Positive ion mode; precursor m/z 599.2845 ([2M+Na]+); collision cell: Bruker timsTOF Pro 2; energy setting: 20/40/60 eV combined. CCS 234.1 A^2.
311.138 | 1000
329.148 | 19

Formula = C16H20N2O3
Precursor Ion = C32H40N4NaO6+
